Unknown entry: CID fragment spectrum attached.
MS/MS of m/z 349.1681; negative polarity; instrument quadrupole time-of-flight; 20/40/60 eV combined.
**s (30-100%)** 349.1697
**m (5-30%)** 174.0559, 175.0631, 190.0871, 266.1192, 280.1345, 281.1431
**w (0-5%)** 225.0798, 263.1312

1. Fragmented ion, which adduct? [M-H-H2O]-
2. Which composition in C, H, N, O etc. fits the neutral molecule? C19H29ClN2O3
3. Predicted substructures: methoxy; urea; benzene ring; aryl chloride
4. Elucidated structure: CCOc1ccc(Cl)cc1CCNC(=O)N1CCCC(C)(OC)CC1
